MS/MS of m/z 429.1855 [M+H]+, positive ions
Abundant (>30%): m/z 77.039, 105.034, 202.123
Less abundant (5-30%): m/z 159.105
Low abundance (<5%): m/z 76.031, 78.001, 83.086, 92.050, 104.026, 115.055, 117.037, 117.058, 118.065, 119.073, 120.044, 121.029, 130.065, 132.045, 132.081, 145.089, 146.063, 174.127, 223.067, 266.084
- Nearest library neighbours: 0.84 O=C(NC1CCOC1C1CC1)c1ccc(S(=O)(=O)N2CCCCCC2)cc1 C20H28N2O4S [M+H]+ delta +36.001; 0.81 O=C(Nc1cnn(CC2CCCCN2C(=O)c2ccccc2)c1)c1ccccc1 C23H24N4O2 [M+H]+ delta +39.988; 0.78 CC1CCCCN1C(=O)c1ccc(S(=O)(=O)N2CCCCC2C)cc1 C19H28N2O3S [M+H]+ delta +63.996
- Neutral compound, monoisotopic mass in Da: 428.1770
- Which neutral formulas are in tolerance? C21H33O5PS (-1.0 ppm), C23H28N2O4S (+2.9 ppm), C19H37ClO4S2 (-9.2 ppm); 168 CHNOPSFCl formulas within 10 ppm
- Elemental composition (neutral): C23H28N2O4S
- Give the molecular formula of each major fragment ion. 223.067 C11H13NO2S+; 146.063 C6H12NOS+; 145.089 C10H11N+; 132.045 C8H6NO+; 120.044 C7H6NO+; 105.034 C7H5O+; 78.001 CH4NOS+; 77.039 C6H5+
- Any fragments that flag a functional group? 105.034 = benzoyl, 77.039 = phenyl
- What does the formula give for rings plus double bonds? 11
- Proposed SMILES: COC1Cc2ccccc2N(C(=O)c2ccc(S(=O)(=O)N3CCCCC3C)cc2)C1
- Instrument: Bruker timsTOF Pro 2
- Energy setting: 60 eV
- Collision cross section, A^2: 205.0
